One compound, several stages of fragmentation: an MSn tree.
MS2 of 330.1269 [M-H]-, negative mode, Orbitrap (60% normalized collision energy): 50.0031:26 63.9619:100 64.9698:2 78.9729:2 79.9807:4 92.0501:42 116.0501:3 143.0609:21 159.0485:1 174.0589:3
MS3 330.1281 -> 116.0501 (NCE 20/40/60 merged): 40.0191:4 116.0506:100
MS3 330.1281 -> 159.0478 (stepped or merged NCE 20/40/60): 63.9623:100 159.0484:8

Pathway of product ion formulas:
C17H20N3O2S- -(C10H9N3)-> C7H11O2S-
Which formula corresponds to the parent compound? C17H21N3O2S
Can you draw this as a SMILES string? O=S(=O)(CC1CC2(CC2)C1)NCc1ccccc1-n1ccnc1
